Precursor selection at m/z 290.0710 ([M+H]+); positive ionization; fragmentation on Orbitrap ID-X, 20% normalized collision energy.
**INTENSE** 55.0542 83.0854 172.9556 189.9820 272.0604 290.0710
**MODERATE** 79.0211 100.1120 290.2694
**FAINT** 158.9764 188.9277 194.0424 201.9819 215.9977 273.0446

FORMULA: C13H17Cl2NO2
FRAGMENTS: 272.0604 C13H16Cl2NO+, 201.9819 C8H6Cl2NO+, 189.9820 C7H6Cl2NO+, 172.9556 C7H3Cl2O+, 100.1120 C6H14N+, 83.0854 C6H11+, 55.0542 C4H7+
GROUPS: amide; alcohol; benzene ring; aryl chloride
SMILES: CC(C)CC(CO)NC(=O)c1cc(Cl)cc(Cl)c1
